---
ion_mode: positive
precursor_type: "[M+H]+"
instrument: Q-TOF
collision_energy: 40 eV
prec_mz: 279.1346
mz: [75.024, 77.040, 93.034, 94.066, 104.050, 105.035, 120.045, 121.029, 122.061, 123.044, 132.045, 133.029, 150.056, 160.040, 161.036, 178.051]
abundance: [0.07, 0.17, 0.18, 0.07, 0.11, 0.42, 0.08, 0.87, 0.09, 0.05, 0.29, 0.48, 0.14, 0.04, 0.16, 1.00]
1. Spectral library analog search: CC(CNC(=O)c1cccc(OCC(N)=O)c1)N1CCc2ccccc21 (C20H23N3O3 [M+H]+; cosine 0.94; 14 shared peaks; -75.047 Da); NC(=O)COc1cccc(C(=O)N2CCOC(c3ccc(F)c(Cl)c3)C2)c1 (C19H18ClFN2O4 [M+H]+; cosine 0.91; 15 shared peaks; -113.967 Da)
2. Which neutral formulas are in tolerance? C7H15F5N6 (-1.8 ppm), C14H18N2O4 (+2.4 ppm), C12H23FN2S2 (-4.8 ppm), C13H21F2O2P (+9.4 ppm); 20 CHNOPSFCl formulas within 10 ppm
3. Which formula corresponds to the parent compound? C14H18N2O4
4. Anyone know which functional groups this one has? amide, alcohol, benzene ring
5. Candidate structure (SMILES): CN(C(=O)c1cccc(OCC(N)=O)c1)C1(CO)CC1
